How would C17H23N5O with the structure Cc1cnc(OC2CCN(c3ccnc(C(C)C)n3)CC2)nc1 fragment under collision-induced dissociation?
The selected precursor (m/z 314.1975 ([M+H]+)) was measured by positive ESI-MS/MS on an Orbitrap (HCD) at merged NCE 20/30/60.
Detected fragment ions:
79.029 47
91.054 25
111.055 55
121.076 95
150.102 813
176.118 105
204.149 999
314.198 484
